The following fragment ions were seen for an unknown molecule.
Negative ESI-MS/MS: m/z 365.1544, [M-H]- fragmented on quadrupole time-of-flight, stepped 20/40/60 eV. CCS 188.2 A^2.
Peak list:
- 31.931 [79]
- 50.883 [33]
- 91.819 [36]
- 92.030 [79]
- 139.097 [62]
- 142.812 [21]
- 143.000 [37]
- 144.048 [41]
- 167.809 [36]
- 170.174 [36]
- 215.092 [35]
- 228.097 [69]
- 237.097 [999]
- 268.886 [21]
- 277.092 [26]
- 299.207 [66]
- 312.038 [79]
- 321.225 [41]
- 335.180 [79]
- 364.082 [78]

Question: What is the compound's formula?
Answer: C18H26N2O4S
Question: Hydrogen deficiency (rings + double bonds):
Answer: 7
Question: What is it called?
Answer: 3-{[1-(2,5-dimethylbenzenesulfonyl)cyclopentyl]formamido}-N-methylpropanamide
Question: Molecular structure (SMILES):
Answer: S(=O)(=O)(c1cc(C)ccc1C)C1(C(=O)NCCC(=O)NC)CCCC1
